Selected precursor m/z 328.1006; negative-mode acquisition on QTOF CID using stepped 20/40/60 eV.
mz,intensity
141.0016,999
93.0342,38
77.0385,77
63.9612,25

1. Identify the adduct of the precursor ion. [M-H]-
2. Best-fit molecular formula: C18H19NO3S
3. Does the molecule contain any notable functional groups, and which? amide, sulfone, benzene ring
4. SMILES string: c1(NC(=O)C2CC2C)ccccc1CS(=O)(=O)c1ccccc1
